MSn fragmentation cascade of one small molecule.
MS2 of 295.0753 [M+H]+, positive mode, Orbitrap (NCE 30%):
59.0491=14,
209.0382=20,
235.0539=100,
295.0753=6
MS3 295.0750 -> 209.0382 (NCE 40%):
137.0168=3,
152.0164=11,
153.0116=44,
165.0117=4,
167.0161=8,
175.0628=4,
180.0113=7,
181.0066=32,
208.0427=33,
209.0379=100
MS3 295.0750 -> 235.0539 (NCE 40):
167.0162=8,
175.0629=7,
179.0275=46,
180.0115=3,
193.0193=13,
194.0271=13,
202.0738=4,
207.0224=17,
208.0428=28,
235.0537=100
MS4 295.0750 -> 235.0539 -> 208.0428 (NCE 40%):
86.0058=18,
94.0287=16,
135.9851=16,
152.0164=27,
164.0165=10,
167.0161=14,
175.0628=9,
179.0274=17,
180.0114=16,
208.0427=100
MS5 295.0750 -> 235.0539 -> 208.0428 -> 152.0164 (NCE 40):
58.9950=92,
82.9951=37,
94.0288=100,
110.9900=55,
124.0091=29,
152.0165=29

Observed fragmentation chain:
C13H15N2O4S+ -(C4H6O2)-> C9H9N2O2S+
C13H15N2O4S+ -(C2H4O2)-> C11H11N2O2S+ -(CHN)-> C10H10NO2S+ -(C3H4O)-> C7H6NOS+
What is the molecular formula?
C13H14N2O4S
Tentative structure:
COC(C)C(=O)Nc1nc2cc3c(cc2s1)OCCO3
